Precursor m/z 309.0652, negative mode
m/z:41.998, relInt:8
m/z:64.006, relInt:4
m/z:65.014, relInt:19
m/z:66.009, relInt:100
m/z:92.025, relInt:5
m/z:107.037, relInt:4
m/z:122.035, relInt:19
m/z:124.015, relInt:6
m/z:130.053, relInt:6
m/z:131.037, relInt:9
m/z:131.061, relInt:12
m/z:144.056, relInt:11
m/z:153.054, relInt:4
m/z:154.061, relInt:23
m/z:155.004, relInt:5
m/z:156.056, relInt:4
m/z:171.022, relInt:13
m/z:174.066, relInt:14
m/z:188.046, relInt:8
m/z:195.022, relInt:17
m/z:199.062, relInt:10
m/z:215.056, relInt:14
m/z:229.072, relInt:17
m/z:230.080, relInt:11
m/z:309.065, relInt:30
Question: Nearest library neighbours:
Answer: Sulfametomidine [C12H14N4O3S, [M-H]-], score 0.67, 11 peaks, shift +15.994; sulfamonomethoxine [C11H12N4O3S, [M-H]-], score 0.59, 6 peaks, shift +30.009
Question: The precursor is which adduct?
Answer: [M-H]-
Question: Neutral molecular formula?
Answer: C12H14N4O4S
Question: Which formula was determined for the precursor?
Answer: C12H13N4O4S-
Question: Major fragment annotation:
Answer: 171.022 C6H7N2O2S-, 154.061 C6H8N3O2-, 153.054 C6H7N3O2-, 122.035 C5H4N3O-, 92.025 C4H2N3-
Question: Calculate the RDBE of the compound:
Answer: 8
Question: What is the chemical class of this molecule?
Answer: Benzene and substituted derivatives / Benzenesulfonamides
Question: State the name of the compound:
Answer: sulfadimethoxine
Question: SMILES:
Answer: COc1cc(NS(=O)(=O)c2ccc(N)cc2)nc(OC)n1
Question: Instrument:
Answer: Orbitrap ID-X
Question: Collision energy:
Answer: NCE 45%
